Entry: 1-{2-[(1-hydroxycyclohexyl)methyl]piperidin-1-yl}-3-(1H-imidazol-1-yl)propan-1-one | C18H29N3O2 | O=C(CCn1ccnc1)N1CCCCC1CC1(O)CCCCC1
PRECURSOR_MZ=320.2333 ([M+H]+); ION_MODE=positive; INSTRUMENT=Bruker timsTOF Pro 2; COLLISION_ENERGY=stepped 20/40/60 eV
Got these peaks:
79.0544 | 10 C6H7+; 81.0700 | 18 C6H9+; 84.0810 | 35 C5H10N+; 95.0858 | 11 C7H11+; 110.0602 | 21 C6H8NO+; 110.0966 | 9 C7H12N+; 138.0918 | 79 C8H12NO+; 206.1293 | 61 C11H16N3O+; 234.1854 | 24 C15H24NO+; 252.1963 | 35 C15H26NO2+; 302.2231 | 88 C18H28N3O+; 320.2338 | 100 C18H30N3O2+
Collision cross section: 180.9
